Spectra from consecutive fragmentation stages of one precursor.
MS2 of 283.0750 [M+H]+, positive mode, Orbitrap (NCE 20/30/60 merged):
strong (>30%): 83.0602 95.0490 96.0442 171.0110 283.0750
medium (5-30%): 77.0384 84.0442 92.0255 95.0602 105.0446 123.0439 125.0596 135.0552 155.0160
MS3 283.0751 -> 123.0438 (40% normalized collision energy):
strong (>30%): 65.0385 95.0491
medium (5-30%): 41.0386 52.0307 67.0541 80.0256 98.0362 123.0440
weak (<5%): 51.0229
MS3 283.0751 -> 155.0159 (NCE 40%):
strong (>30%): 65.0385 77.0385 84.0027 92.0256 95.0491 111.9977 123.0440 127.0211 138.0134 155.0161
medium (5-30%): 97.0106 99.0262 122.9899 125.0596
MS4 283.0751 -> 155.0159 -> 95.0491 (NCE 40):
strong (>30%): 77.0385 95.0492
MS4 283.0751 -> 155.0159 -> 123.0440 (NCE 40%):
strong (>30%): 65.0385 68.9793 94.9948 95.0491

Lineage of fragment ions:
C12H15N2O4S+ -(C5H8N2O2)-> C7H7O2S+ -(COS)-> C6H7O+
C12H15N2O4S+ -(C5H8N2O2)-> C7H7O2S+ -(S)-> C7H7O2+
Question: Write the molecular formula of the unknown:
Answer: C12H14N2O4S
Question: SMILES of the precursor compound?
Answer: COc1ccc(S(=O)(=O)NCc2ocnc2C)cc1
